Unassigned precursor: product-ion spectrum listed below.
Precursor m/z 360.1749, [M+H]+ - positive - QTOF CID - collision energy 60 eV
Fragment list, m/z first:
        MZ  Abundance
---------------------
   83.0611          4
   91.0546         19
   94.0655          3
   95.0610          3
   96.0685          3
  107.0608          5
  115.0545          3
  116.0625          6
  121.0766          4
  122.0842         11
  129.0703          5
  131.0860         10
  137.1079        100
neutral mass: 359.1667
precursor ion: C19H26N3O2S+
fragments: 137.1079 C8H13N2+; 131.0860 C10H11+; 129.0703 C10H9+; 122.0842 C7H10N2+; 116.0625 C9H8+; 107.0608 C6H7N2+; 91.0546 C7H7+; 83.0611 C4H7N2+
diagnostic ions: 91.0546 = benzyl/tropylium
formula: C19H25N3O2S
rdbe: 9
groups: sulfonamide; benzene ring; imidazole
smiles: Cn1ccnc1C1N(S(=O)(=O)c2ccc3c(c2)CCCC3)CC1(C)C
